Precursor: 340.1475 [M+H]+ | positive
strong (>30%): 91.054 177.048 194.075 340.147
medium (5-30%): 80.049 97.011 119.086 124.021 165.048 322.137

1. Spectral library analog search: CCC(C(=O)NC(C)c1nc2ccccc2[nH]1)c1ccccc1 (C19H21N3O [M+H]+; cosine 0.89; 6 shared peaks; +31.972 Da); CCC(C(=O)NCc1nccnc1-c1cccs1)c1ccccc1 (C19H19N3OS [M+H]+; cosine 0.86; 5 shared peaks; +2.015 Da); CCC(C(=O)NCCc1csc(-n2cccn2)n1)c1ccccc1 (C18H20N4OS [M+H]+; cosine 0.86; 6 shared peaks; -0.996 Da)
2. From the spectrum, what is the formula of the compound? C19H21N3OS
3. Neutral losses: H2O (water) to 322.137
4. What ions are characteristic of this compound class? 91.054 = benzyl/tropylium
5. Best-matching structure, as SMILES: c1(CCNC(=O)C(CC)c2ccccc2)ncc(-c2cccs2)[nH]1
6. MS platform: Orbitrap ID-X
7. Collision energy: NCE 20/45/60 merged
